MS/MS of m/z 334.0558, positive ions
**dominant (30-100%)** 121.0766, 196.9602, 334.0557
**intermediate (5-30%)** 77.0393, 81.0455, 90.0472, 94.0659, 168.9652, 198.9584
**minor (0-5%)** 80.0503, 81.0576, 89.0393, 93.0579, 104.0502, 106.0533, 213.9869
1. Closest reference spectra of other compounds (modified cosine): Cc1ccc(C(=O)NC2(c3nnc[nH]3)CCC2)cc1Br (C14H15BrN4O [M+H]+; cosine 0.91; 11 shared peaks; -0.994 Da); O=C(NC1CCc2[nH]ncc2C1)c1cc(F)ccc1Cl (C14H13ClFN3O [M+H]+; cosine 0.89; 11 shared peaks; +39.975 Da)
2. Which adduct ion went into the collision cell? [M+H]+
3. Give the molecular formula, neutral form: C15H16BrN3O
4. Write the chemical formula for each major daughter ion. 196.9602 C8H6BrO+, 121.0766 C7H9N2+, 94.0659 C6H8N+
5. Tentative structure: Cc1ccc(C(=O)NC2CCc3[nH]ncc3C2)cc1Br
6. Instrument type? Bruker timsTOF Pro 2
7. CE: 20/40/60 eV combined
8. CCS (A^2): 180.0
